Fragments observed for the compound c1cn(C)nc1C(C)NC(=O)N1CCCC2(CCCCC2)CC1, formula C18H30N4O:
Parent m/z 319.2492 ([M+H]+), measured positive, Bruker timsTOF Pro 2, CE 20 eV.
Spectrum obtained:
109.0766   85.5 "C6H9N2+"
152.0822   4.6 "C7H10N3O+"
168.1751   13.3 "C11H22N+"
194.1542   5.3 "C12H20NO+"
211.1809   100.0 "C12H23N2O+"
319.2496   35.4 "C18H31N4O+"
